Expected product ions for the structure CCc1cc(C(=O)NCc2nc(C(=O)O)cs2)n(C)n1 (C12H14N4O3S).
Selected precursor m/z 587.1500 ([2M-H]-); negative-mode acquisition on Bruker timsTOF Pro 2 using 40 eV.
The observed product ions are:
176.081;6 208.056;16 249.081;100
